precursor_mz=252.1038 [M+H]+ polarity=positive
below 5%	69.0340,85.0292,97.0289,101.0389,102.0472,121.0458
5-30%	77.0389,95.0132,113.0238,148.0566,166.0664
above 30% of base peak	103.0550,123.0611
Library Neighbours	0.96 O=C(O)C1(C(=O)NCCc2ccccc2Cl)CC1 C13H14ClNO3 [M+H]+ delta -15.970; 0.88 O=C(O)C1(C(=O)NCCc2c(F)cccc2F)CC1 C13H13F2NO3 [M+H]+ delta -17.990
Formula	C13H14FNO3
Diagnostic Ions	77.0389 = phenyl
Rdbe	7
Groups	carboxylic acid, amide, benzene ring, aryl fluoride
Smiles	O=C(O)C1(C(=O)NCCc2ccccc2F)CC1
Name	1-{[2-(2-fluorophenyl)ethyl]carbamoyl}cyclopropane-1-carboxylic acid
Instrument	Bruker timsTOF Pro 2
Collision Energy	40 eV
Ccs	151.4
